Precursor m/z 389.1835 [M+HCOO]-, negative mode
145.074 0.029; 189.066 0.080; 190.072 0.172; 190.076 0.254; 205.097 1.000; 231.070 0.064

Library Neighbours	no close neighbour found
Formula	C18H24N4O3
Smiles	COC(=O)c1ccc(CNC(=O)NCC23CC(CN2)C3)nc1C1CC1
Instrument	Bruker timsTOF Pro 2
Collision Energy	40 eV
Ccs	217.0
